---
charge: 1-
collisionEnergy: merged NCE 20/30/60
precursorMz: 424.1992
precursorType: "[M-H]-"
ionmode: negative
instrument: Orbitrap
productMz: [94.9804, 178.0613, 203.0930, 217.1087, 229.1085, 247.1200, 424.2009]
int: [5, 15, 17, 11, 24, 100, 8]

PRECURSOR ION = C22H26N5O4-
FRAGMENTS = 247.1200 C12H15N4O2-; 229.1085 C12H13N4O-; 203.0930 C10H11N4O-
FORMULA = C22H27N5O4
RDBE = 12
NAME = 2-[5,6-DIMETHYL-2-(MORPHOLIN-4-YL)-4-OXO-3H,4H,5H-PYRROLO[3,2-D]PYRIMIDIN-3-YL]-N-(4-ETHOXYPHENYL)ACETAMIDE
SMILES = O=c1c2c(cc(C)n2C)nc(N2CCOCC2)n1CC(=O)Nc1ccc(OCC)cc1
